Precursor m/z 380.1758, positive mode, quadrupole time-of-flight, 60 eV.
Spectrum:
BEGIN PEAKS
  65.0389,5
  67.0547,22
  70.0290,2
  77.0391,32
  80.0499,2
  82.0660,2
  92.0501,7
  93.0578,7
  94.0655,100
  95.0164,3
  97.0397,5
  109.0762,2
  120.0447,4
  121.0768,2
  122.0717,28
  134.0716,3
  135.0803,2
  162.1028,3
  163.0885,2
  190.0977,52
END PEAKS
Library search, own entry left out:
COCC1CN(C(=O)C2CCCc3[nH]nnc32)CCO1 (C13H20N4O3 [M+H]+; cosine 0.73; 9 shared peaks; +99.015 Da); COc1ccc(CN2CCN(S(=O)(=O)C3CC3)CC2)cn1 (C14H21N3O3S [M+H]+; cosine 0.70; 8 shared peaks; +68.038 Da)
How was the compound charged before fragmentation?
[M+H]+
What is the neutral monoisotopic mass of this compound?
379.1678
Which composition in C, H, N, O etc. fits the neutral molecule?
C17H25N5O3S
Structure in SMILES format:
CCS(=O)(=O)CCc1noc(C2CCc3nnn(C4CCCC4)c3C2)n1
